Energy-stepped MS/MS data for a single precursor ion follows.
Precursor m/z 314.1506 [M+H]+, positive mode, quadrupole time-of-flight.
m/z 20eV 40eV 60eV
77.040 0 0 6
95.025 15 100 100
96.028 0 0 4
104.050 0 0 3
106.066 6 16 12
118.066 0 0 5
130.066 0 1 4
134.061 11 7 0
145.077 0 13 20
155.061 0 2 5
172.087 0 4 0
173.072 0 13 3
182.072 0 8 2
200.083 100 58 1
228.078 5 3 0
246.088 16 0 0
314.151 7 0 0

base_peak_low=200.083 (C11H10N3O+); base_peak_high=95.025 (C4H3N2O+)
FRAGMENTS: 246.088 C12H12N3O3+; 200.083 C11H10N3O+; 145.077 C9H9N2+; 134.061 C8H8NO+; 106.066 C7H8N+; 95.025 C4H3N2O+
FORMULA: C17H19N3O3
SMILES: O=C(O)Cc1cccc(NC(=O)c2ccnn2CC2CCC2)c1
